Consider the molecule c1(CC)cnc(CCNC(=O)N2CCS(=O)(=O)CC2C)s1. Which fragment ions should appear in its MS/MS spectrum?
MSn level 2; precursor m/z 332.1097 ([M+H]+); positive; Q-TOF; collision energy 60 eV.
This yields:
70.9958 <2> (C3H3S+)
85.0114 <10> (C4H5S+)
87.0271 <27> (C4H7S+)
112.0220 <21> (C5H6NS+)
125.0299 <48> (C6H7NS+)
127.0455 <22> (C6H9NS+)
140.0534 <100> (C7H10NS+)
183.0593 <8> (C8H11N2OS+)
